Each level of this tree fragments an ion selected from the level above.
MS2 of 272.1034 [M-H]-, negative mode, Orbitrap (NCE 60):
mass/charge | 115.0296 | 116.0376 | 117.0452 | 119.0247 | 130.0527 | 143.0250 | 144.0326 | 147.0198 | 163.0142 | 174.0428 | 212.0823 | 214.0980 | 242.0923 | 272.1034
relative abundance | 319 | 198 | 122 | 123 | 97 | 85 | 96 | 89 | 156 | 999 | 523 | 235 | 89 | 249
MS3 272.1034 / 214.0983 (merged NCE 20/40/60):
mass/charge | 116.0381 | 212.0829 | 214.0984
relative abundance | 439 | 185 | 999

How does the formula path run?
C14H14N3O3-, minus C2H2O2 gives C12H12N3O-
Identify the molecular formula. C14H15N3O3. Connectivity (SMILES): COC(=O)c1n[nH]c2ccc(C(=O)N3CCCC3)cc12.
